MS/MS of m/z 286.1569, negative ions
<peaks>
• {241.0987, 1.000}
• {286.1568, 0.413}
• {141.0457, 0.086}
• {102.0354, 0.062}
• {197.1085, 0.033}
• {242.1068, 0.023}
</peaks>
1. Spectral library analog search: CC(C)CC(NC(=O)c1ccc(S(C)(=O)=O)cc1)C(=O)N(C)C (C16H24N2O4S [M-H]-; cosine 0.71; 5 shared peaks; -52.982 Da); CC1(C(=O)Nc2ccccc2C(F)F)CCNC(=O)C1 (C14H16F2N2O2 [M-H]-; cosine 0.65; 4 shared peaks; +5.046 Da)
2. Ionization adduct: [M-H]-
3. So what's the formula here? C16H21N3O2
4. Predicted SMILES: c1(C(=O)NC(CC(C)C)C(=O)N(C)C)ccc(C#N)cc1
5. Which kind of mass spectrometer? Bruker timsTOF Pro 2
6. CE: 20 eV
7. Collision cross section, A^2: 174.1
